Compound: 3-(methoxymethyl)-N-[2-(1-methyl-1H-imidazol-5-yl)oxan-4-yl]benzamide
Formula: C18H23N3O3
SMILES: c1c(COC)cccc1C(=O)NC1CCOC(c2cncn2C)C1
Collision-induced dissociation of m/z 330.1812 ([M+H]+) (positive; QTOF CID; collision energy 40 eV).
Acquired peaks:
Strong (over 30%):
109.0765 135.0922 149.0602 165.1026 199.0873
Medium (5 to 30%):
83.0490 83.0603 89.0387 95.0606 106.0654 111.0552 119.0493 121.0651 137.1077 147.0920 171.0920
CCS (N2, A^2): 188.5
